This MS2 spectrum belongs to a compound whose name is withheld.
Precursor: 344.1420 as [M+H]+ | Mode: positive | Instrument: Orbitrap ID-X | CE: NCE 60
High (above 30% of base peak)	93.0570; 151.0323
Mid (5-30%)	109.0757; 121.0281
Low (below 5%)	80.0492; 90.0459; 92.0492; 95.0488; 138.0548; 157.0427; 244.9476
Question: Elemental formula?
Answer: C18H21N3O2S
Question: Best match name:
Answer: N-(4-isobutoxybenzoyl)-N'-(3-pyridinylmethyl)thiourea
Question: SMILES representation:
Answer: CC(C)COc1ccc(C(=O)NC(=S)NCc2cccnc2)cc1
